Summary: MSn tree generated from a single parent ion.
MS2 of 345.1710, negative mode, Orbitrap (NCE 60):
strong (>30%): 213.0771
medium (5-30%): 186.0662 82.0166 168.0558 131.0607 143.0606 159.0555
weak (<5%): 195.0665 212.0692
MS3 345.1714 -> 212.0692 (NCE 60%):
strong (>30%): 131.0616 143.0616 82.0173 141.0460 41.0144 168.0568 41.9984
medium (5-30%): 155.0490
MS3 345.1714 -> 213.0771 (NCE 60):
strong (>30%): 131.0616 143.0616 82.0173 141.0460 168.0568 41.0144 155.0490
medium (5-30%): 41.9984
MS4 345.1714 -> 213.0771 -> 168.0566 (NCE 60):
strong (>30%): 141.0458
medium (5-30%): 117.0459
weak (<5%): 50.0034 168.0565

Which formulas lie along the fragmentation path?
C21H21N4O- -(C10H13)-> C11H8N4O-
C21H21N4O- -(C10H12)-> C11H9N4O- -(CH3NO)-> C10H6N3-
Question: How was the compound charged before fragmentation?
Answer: [M-H]-
Question: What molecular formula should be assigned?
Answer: C21H22N4O
Question: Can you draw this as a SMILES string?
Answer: CC(CCc1ccccc1)N1CC(O)=C(c2nc3ccccc3[nH]2)C1=N
